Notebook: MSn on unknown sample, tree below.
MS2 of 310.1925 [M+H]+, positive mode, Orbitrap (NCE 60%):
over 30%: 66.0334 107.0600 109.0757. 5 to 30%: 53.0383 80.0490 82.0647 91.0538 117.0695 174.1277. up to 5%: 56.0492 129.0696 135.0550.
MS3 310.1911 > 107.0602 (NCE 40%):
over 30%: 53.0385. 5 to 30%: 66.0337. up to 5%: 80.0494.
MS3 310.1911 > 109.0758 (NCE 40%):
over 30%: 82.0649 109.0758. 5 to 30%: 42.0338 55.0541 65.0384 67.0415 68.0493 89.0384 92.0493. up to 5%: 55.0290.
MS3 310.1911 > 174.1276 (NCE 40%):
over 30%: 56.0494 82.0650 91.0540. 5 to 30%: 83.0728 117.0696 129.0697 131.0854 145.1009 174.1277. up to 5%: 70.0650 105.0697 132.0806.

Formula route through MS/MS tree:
C19H24N3O+ -(C13H17NO)-> C6H7N2+
C19H24N3O+ -(C13H15NO)-> C6H9N2+
C19H24N3O+ -(C7H8N2O)-> C12H16N+
Give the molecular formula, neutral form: C19H23N3O. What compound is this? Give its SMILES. Cc1ncnc(C(=O)N2CCC(Cc3ccccc3)CC2)c1C.
